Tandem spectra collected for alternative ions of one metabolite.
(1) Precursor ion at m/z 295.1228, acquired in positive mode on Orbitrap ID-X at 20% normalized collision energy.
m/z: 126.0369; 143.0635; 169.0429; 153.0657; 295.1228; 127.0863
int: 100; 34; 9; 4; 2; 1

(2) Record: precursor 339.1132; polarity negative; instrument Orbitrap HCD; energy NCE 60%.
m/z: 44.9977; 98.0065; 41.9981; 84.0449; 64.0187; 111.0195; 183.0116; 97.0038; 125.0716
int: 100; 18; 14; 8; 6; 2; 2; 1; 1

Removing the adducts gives 294.1155 from 295.1228 as [M+H]+; 294.1150 from 339.1132 as [M+HCOO]-.
Question: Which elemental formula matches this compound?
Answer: C13H18N4O2S
Question: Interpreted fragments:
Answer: from the [M+HCOO]- precursor, 98.0065 C4H4NS-, 84.0449 C4H6NO-, 64.0187 C4H2N-, 41.9981 CNO-
Question: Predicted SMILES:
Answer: CCc1onc(C)c1NC(=O)NC(C)c1ncc(C)s1
